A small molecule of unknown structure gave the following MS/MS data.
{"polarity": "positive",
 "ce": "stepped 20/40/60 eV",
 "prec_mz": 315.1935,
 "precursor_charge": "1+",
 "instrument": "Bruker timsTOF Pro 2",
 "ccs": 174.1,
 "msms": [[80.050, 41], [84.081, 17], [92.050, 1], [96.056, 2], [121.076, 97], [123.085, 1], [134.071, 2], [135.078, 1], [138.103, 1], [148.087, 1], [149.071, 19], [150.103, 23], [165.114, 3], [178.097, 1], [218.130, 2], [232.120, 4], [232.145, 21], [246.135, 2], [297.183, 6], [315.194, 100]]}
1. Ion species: [M+H]+
2. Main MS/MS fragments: 297.183 C16H21N6+; 232.145 C13H18N3O+; 150.103 C8H12N3+; 149.071 C8H9N2O+; 121.076 C7H9N2+; 84.081 C5H10N+; 80.050 C5H6N+
3. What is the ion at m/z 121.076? C7H9N2+
4. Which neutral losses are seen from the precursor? H2O (water) to 297.183
5. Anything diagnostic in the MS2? 84.081 = tetrahydropyridinium (piperidine type)
6. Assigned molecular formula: C16H22N6O
7. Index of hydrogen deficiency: 9
8. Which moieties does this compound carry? amide; piperidine
9. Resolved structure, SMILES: Cc1nc(C2CCCCN2C(=O)c2nc(C)c(C)nc2C)n[nH]1
